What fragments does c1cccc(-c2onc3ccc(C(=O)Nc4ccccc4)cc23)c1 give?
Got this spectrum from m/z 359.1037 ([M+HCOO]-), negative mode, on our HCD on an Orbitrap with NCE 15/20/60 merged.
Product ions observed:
over 30% | 313.098,194.060
5 to 30% | 153.034,193.053,311.081
up to 5% | 166.065,196.040,283.087
